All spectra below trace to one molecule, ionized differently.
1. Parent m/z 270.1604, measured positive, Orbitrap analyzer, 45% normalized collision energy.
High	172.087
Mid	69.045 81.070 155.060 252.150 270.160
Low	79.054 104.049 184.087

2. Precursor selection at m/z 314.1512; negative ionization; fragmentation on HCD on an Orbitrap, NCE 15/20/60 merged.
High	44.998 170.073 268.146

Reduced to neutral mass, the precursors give 269.1531 from 270.1604 as [M+H]+; 269.1530 from 314.1512 as [M+HCOO]-.
Question: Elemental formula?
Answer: C16H19N3O
Question: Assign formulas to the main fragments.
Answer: from the [M+H]+ precursor, 252.150 C16H18N3+, 184.087 C11H10N3+, 172.087 C10H10N3+, 155.060 C10H7N2+, 81.070 C6H9+
Question: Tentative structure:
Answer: OC1CCCCC1Nc1ccnc(-c2ccccc2)n1
